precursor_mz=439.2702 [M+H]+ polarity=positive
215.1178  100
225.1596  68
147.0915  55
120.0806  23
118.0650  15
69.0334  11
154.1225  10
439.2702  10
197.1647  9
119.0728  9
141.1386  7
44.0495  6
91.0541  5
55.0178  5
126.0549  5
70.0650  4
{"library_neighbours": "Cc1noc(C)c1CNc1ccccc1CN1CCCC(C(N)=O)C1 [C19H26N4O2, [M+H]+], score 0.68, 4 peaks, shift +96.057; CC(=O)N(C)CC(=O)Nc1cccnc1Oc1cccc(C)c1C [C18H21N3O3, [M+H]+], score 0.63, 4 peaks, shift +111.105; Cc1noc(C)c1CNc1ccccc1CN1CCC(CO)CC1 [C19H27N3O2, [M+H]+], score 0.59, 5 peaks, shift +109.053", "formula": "C25H34N4O3", "diagnostic_ions": "91.0541 = benzyl/tropylium", "smiles": "CCCCN1CCN(C(=O)C2CC(=O)N(c3ccc4c(c3)CCN4C(=O)C3CC3)C2)CC1", "name": "4-(4-BUTYLPIPERAZINE-1-CARBONYL)-1-(1-CYCLOPROPANECARBONYL-2,3-DIHYDRO-1H-INDOL-5-YL)PYRROLIDIN-2-ONE", "instrument": "Orbitrap ID-X, MSn scans merged into one pseudo-MS2", "collision_energy": "NCE 20/30/40/60 merged"}
